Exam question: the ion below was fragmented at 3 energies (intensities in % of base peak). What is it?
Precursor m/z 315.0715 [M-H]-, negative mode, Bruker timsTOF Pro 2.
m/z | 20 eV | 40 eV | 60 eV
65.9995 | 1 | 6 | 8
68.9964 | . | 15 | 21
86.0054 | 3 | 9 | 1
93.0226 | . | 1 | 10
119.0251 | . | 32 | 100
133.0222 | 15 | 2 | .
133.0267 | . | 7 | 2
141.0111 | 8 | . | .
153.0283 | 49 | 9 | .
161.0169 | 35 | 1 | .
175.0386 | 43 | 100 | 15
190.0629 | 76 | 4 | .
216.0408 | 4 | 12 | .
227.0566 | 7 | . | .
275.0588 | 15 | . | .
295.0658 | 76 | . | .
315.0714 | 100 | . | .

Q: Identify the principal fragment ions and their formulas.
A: 295.0658 C12H9F2N4O3-; 275.0588 C12H8FN4O3-; 216.0408 C10H6N3O3-; 68.9964 CF3-
Q: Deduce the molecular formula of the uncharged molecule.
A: C12H11F3N4O3
Q: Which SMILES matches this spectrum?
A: COc1ccc(-c2noc(CC(=O)NCC(F)(F)F)n2)cn1
